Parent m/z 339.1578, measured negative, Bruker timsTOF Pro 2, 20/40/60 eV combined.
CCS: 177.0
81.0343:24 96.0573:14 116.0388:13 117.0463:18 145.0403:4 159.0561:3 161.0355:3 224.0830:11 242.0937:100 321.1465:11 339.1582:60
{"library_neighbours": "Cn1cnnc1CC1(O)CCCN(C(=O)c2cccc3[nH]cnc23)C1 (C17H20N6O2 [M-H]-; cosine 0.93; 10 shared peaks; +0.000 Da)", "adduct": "[M-H]-", "candidate_formulas": "C17H20N6O2 (+0.9 ppm), C16H33ClOS2 (-3.1 ppm), C15H25N4O3P (-4.0 ppm); 48 CHNOPSFCl formulas within 10 ppm", "formula": "C17H20N6O2", "fragments": "321.1465 C17H17N6O-; 242.0937 C13H12N3O2-; 224.0830 C13H10N3O-; 145.0403 C8H5N2O-; 117.0463 C7H5N2-; 116.0388 C7H4N2-; 96.0573 C4H6N3-; 81.0343 C5H5O-", "groups": "amide; alcohol; benzene ring; piperidine; pyrazole", "smiles": "Cn1cnnc1CC1(O)CCCN(C(=O)c2cccc3cn[nH]c23)C1", "name": "1-(1H-indazole-7-carbonyl)-3-[(4-methyl-4H-1,2,4-triazol-3-yl)methyl]piperidin-3-ol"}
